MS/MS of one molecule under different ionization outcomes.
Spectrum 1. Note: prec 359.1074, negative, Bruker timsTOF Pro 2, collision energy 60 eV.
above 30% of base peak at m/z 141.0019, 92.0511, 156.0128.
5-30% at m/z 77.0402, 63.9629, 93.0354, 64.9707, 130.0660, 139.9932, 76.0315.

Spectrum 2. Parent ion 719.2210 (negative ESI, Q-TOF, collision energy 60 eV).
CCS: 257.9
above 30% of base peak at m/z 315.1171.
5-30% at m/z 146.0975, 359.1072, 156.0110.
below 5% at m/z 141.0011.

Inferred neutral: 360.1147 from 359.1074 as [M-H]-, 360.1141 from 719.2210 as [2M-H]-
Q: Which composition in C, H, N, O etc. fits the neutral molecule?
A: C18H20N2O4S
Q: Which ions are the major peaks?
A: from the [2M-H]- precursor, 359.1072 C18H19N2O4S-; 315.1171 C17H19N2O2S-; 156.0110 C6H6NO2S-; 146.0975 C10H12N-; 141.0011 C6H5O2S-
Q: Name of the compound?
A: 4-{[2-(1,2,3,4-tetrahydroisoquinolin-2-yl)ethyl]sulfamoyl}benzoic acid
Q: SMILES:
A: O=C(O)c1ccc(S(=O)(=O)NCCN2CCc3ccccc3C2)cc1
